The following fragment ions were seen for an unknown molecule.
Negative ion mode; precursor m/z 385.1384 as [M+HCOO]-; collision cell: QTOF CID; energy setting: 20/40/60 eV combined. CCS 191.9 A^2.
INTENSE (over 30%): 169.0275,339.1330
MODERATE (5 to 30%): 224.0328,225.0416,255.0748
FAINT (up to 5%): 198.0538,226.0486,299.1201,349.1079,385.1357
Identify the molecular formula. C17H19F3N2O2
Structure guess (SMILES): CC1(O)CCCN(C(=O)NCC#Cc2cccc(C(F)(F)F)c2)C1
Any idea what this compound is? 3-hydroxy-3-methyl-N-{3-[3-(trifluoromethyl)phenyl]prop-2-yn-1-yl}piperidine-1-carboxamide
